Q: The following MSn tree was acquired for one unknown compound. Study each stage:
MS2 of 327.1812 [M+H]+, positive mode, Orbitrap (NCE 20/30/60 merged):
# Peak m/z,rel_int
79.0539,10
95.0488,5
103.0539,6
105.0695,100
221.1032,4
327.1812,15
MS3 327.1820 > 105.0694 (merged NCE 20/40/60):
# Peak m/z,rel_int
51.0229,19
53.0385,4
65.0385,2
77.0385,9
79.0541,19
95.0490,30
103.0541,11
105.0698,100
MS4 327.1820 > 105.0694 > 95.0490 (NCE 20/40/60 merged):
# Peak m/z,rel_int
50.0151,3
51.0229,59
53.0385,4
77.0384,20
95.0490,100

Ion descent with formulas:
C18H23N4O2+ -(C10H14N4O2)-> C8H9+
Elemental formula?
C18H22N4O2
Annotated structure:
Cc1ccccc1CN(C)C(=O)c1ccnc(N2CCOCC2)n1
